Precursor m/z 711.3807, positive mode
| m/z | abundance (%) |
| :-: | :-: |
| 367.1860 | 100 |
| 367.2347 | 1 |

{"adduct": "[2M+Na]+", "formula": "C17H24N6O2", "fragments": "367.1860 C17H24N6NaO2+", "rdbe": "9", "instrument": "Bruker timsTOF Pro 2", "collision_energy": "40 eV", "ccs": "281.1"}
